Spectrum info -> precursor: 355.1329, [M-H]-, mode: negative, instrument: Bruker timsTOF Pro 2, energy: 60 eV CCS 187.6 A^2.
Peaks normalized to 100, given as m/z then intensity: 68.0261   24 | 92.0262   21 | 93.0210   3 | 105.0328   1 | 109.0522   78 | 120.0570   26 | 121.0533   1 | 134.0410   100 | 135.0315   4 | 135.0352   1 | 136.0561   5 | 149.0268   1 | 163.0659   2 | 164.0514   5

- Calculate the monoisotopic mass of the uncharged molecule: 356.1397
- Formula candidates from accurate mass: C17H17FN6O2 (+1.3 ppm), C16H30ClFOS2 (-2.5 ppm), C16H21FN2O6 (+5.1 ppm), C15H25N4O2PS (-9.6 ppm); 77 CHNOPSFCl formulas within 10 ppm
- Suggest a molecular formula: C17H17FN6O2
- Fragment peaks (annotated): 120.0570 C6H6N3-, 109.0522 C4H5N4-, 68.0261 C2H2N3-
- Groups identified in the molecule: amide, benzene ring, pyrazole, aryl fluoride
- Suggested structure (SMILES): c1(C)cc(F)ccc1-n1cc(O)c(C(=O)NC2(c3nnc[nH]3)CCC2)n1
